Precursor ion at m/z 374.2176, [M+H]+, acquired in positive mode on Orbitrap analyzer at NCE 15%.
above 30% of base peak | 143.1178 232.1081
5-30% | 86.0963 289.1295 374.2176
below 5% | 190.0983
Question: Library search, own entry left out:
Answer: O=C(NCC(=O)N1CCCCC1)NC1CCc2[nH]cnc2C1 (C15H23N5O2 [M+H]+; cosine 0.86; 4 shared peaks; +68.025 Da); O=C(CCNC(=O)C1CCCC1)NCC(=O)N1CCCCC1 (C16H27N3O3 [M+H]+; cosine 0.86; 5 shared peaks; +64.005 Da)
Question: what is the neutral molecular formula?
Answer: C19H27N5O3
Question: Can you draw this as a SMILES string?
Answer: Cc1nn(C)c2[nH]c(=O)c(CCC(=O)NCC(=O)N3CCCCC3)c(C)c12
